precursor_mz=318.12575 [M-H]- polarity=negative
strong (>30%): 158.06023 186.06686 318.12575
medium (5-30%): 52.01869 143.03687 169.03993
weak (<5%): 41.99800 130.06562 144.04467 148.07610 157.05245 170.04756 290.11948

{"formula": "C19H17N3O2", "precursor_ion": "C19H16N3O2-", "fragments": "186.06686 C10H8N3O-; 169.03993 C10H5N2O-; 158.06023 C10H8NO-; 144.04467 C9H6NO-; 143.03687 C9H5NO-; 130.06562 C9H8N-; 52.01869 C3H2N-; 41.99800 CNO-", "diagnostic_ions": "41.99800 = cyanate", "smiles": "O=C(CCc1ccccc1)NN=Cc1ccc2cccc(O)c2n1", "instrument": "Orbitrap ID-X", "collision_energy": "merged NCE 20/45/60"}
